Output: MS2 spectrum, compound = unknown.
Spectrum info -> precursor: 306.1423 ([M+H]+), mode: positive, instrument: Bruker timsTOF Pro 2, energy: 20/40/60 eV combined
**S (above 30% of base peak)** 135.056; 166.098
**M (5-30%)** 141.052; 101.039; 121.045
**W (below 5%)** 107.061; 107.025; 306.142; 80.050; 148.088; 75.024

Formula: C16H17F2N3O
Rdbe: 9
Smiles: CC(c1cc(F)ccc1F)N(C)C(=O)c1cn2c(n1)CCC2
Name: N-[1-(2,5-difluorophenyl)ethyl]-N-methyl-5H,6H,7H-pyrrolo[1,2-a]imidazole-2-carboxamide
